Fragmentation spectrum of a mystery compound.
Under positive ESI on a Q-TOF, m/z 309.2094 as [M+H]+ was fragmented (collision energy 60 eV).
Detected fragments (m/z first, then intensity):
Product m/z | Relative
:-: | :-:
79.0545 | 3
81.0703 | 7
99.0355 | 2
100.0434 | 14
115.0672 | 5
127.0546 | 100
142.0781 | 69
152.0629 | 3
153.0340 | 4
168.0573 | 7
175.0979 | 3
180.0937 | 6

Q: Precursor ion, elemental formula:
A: C16H26FN4O+
Q: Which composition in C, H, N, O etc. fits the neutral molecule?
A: C16H25FN4O
Q: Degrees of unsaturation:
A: 6
Q: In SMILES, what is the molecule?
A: CCc1ncnc(NC2CCCC(C(=O)NC(C)C)C2)c1F
